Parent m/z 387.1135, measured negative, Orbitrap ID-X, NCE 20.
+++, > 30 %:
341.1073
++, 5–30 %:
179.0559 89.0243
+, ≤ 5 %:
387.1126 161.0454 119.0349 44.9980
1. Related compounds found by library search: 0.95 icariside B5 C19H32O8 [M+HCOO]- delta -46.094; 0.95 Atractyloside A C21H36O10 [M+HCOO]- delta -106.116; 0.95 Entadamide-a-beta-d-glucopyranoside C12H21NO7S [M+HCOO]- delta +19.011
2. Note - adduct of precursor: [M+HCOO]-
3. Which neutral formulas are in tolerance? C11H24Cl2N6S (-2.1 ppm), C12H22O11 (-2.7 ppm), C16H23ClN2O2S (-4.6 ppm); 35 CHNOPSFCl formulas within 5 ppm
4. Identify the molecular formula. C12H22O11
5. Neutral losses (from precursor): CH2O2 (formic acid from the adduct) to 341.1073
6. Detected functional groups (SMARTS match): alcohol; glycoside
7. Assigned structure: OCC1OC(OC2OC(CO)C(O)C(O)C2O)C(O)C(O)C1O
8. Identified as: trehalose
